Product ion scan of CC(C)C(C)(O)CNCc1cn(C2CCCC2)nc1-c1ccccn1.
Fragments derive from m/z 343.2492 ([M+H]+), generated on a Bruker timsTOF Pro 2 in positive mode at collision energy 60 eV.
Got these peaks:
77.039 (5), 103.055 (13), 128.050 (3, C9H6N+), 130.066 (85, C9H8N+), 158.072 (100, C9H8N3+), 226.135 (8, C14H16N3+)
